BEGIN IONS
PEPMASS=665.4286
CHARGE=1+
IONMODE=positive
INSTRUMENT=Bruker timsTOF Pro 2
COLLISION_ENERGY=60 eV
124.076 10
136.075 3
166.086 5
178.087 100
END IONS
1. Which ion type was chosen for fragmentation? [2M+H]+
2. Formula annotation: C19H28N2O3
3. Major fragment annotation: 178.087 C10H12NO2+, 166.086 C9H12NO2+, 136.075 C8H10NO+, 124.076 C7H10NO+
4. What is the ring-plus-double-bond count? 7
5. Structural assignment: COc1ccc(CNC(=O)CC2CCCCCC2)cc1NC(C)=O
6. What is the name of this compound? 2-cycloheptyl-N-[(3-acetamido-4-methoxyphenyl)methyl]acetamide
